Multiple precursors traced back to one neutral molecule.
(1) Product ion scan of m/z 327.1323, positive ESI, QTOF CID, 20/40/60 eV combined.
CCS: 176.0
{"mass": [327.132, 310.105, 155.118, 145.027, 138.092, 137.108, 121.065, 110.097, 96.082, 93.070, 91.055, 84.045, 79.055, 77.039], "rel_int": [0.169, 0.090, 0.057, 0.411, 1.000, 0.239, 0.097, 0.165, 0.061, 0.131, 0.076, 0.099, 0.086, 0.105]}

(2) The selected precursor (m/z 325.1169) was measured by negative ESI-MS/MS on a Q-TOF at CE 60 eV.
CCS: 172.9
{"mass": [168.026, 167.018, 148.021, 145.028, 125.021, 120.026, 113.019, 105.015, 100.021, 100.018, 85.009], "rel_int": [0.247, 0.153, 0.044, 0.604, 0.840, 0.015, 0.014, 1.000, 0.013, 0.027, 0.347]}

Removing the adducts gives 326.1250 from 327.1323 as [M+H]+; 326.1242 from 325.1169 as [M-H]-.
So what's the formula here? C16H17F3N2O2. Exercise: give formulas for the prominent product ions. from the [M-H]- precursor, 168.026 C8H4F2NO-, 148.021 C8H3FNO-, 145.028 C7H4F3-, 125.021 C7H3F2-, 105.015 C7H2F-. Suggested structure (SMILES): O=C(Cc1cc(F)c(F)cc1F)NC1CCC(=O)NC1C1CC1.
